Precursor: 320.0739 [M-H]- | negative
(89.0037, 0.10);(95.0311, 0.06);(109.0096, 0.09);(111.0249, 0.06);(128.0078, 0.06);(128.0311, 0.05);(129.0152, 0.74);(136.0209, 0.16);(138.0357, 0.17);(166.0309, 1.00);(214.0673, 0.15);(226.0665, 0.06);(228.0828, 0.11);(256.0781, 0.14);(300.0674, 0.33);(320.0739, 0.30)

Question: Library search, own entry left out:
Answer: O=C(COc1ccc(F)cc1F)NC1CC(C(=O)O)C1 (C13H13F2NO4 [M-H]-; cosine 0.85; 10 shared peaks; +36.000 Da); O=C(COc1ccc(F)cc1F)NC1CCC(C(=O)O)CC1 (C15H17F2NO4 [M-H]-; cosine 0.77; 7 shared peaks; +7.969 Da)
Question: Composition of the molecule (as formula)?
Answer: C16H13F2NO4
Question: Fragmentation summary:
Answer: 300.0674 C16H11FNO4-, 256.0781 C15H11FNO2-, 166.0309 C8H5FNO2-, 138.0357 C7H5FNO-, 136.0209 C7H3FNO-
Question: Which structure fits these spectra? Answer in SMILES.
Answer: O=C(COc1ccc(F)cc1F)NCc1cccc(C(=O)O)c1
Question: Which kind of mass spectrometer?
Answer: Bruker timsTOF Pro 2
Question: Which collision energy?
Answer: stepped 20/40/60 eV
Question: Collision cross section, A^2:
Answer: 170.6
